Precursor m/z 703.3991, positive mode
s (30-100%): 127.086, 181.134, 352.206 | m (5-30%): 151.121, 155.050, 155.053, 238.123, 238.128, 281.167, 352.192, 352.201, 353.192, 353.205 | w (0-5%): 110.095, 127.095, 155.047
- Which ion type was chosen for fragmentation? [2M+H]+
- Best-fit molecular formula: C21H25N3O2
- Ion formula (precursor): C42H51N6O4+
- Assigned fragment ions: 181.134 C10H17N2O+; 151.121 C9H15N2+; 127.086 C6H11N2O+
- Groups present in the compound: amide; lactam; tertiary amine; benzene ring; piperidine
- Annotated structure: C1(=O)C(N2CCCC(NC(=O)c3ccc4ccccc4c3)C2)CCN1C
- MS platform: Bruker timsTOF Pro 2
- Which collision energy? 60 eV
- Collision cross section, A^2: 262.3
